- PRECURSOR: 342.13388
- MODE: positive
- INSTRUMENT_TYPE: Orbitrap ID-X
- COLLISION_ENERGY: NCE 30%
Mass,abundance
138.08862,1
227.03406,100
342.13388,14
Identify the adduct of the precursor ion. [M+Na]+
Which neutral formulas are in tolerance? C15H18FN5O2 (+0.6 ppm), C16H22N3O2P (-1.0 ppm), C9H24Cl2FN7 (-2.4 ppm), C12H19F2N5O3 (-2.9 ppm); 16 CHNOPSFCl formulas within 5 ppm
Formula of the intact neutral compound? C15H18FN5O2
Assign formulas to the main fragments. 227.03406 C9H5FN4NaO+
Deduced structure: CC1COCCCN1C(=O)Nc1ccn(-c2ncccc2F)n1
